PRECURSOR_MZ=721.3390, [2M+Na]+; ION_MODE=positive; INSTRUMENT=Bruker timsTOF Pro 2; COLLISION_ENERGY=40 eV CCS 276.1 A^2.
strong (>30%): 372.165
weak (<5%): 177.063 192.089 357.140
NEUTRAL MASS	349.1750
PRECURSOR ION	C32H46N10NaO8+
FORMULA	C16H23N5O4
RDBE	8
GROUPS	amide; alcohol; pyrrolidine; pyrazole
SMILES	Cc1nn(C)c(C)c1OCC(=O)N1CC(O)C(Oc2cnn(C)c2)C1
